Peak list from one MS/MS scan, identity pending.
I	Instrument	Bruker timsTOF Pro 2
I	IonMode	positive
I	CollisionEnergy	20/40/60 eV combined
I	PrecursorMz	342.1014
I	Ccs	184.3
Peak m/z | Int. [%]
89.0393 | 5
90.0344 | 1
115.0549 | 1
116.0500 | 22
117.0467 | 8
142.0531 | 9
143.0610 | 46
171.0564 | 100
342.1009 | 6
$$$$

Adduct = [M+H]+
Formula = C18H16ClN3O2
Smiles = n1cccn1-c1cccc(C(=O)Nc2cc(C)c(Cl)cc2OC)c1
